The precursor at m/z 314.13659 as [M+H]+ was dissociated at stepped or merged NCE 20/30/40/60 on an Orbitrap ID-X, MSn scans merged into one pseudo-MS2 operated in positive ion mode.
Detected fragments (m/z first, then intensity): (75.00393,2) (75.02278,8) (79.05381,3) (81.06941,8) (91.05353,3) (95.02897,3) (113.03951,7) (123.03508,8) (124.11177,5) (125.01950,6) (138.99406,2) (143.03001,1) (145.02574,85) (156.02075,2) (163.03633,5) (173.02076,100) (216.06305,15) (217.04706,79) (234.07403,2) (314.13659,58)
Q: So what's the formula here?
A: C16H18F3NO2
Q: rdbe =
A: 7
Q: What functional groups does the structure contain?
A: amide; benzene ring; morpholine; trifluoromethyl
Q: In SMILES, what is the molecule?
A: FC(F)(F)c1ccc(C(=O)N2CCOC3CCCCC32)cc1
